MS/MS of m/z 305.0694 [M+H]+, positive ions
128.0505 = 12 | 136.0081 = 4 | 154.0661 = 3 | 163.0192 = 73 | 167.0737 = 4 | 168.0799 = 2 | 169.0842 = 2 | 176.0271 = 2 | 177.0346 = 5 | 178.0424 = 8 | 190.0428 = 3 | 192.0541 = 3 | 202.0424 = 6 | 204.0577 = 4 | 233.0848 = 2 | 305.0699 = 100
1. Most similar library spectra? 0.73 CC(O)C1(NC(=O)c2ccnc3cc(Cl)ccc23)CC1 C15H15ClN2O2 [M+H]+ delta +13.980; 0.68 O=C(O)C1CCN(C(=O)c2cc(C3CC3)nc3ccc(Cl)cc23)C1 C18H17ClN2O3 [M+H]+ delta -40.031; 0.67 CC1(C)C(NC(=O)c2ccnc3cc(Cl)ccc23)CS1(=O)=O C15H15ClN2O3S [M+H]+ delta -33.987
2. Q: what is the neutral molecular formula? C15H13ClN2O3
3. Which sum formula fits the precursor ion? C15H14ClN2O3+
4. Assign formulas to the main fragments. 128.0505 C9H6N+
5. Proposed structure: O=C(O)CN(C(=O)c1ccnc2cc(Cl)ccc12)C1CC1
6. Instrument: Bruker timsTOF Pro 2
7. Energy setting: 20/40/60 eV combined
8. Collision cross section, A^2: 166.9
